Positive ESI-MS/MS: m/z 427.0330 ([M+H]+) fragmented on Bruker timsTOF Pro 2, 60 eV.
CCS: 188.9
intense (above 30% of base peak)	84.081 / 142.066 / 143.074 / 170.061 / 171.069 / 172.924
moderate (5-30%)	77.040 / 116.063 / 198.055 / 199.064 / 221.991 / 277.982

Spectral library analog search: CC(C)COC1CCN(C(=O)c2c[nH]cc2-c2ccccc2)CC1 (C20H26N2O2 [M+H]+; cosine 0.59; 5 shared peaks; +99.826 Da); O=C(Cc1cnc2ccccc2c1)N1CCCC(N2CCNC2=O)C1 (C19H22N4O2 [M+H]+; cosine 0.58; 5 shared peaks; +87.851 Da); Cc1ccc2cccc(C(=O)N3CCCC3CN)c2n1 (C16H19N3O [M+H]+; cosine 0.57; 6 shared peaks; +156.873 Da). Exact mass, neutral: 426.0249. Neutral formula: C17H19BrN2O4S. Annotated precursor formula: C17H20BrN2O4S+. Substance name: 5-bromo-N-[2-methyl-5-(piperidine-1-sulfonyl)phenyl]furan-2-carboxamide. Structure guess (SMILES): Cc1ccc(S(=O)(=O)N2CCCCC2)cc1NC(=O)c1ccc(Br)o1.
